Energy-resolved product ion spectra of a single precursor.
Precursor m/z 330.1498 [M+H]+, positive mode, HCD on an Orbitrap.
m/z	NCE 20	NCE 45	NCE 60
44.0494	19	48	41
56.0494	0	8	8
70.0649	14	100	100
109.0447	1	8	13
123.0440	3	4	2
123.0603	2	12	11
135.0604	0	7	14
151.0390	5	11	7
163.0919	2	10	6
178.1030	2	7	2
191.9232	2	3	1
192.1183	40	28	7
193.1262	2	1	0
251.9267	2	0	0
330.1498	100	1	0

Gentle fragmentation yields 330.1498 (C19H21FNO3+) as the main ion, while stronger fragmentation makes 70.0649 (C4H8N+) the main ion.
Formula: C19H20FNO3
Name: paroxetine
Smiles: Fc1ccc(C2CCNCC2COc2ccc3c(c2)OCO3)cc1
